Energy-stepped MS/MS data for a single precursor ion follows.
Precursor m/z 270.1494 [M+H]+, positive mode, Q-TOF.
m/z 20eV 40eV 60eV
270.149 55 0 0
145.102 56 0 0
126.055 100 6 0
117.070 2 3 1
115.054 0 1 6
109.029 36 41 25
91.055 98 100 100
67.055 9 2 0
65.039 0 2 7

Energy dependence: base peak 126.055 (C6H8NO2+) at low CE -> 91.055 (C7H7+) at high CE.
Formula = C17H19NO2
Smiles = Cc1ccoc1C(=O)NCC1(c2ccccc2)CCC1
